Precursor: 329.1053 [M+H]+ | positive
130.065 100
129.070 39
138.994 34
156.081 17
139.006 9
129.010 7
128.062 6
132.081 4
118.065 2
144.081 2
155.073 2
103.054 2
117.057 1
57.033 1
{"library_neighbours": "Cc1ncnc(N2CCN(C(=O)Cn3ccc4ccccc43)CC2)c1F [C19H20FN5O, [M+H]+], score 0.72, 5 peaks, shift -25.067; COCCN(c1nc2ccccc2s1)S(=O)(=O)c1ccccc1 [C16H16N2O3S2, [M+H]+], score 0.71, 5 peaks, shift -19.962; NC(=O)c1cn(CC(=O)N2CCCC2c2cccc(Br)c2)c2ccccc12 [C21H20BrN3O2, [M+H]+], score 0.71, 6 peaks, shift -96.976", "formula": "C18H17ClN2O2", "rdbe": "11", "smiles": "O=C(NC(CO)Cc1c[nH]c2ccccc12)c1ccc(Cl)cc1", "instrument": "Orbitrap ID-X", "collision_energy": "NCE 60%"}
